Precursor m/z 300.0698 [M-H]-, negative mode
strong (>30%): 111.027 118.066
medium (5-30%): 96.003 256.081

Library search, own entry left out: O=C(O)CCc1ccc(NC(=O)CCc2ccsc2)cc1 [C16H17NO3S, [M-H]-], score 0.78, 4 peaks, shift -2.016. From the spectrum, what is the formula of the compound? C16H15NO3S. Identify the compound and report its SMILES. O=C(O)C1CN(C(=O)CCc2ccsc2)c2ccccc21. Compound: 1-[3-(thiophen-3-yl)propanoyl]-2,3-dihydro-1H-indole-3-carboxylic acid. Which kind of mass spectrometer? Bruker timsTOF Pro 2. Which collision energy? 40 eV. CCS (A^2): 197.0.
